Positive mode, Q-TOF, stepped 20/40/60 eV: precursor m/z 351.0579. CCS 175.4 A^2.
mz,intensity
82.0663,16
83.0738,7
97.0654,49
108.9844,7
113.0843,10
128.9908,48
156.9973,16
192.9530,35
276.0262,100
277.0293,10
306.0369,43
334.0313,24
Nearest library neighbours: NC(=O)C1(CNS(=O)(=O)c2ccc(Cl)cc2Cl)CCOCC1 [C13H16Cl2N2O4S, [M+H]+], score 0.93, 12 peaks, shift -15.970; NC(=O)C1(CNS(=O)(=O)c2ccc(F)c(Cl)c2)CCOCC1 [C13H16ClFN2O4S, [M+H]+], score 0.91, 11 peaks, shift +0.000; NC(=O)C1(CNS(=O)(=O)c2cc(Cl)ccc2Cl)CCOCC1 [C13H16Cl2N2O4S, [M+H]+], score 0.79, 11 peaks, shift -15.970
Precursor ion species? [M+H]+
Candidate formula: C13H16ClFN2O4S
Ion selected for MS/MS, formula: C13H17ClFN2O4S+
Key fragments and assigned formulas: 276.0262 C11H12ClFNO2S+, 128.9908 C6H3ClF+, 97.0654 C6H9O+
Structural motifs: amide; sulfonamide; benzene ring; aryl fluoride; aryl chloride
Connectivity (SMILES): NC(=O)C1(CNS(=O)(=O)c2cc(Cl)ccc2F)CCOCC1
